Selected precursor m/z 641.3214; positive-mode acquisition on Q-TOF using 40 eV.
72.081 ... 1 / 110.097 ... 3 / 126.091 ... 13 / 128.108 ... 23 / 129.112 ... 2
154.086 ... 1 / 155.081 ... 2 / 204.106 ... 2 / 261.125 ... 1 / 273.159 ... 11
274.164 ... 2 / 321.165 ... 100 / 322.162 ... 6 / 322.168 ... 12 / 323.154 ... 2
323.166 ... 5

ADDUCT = [2M+H]+
FORMULA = C17H24N2O2S
PRECURSOR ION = C34H49N4O4S2+
FRAGMENTS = 128.108 C7H14NO+, 126.091 C7H12NO+
RDBE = 7
SMILES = C1(O)CC2CCC(C1)N2C(=O)NCc1cccc(CSC)c1
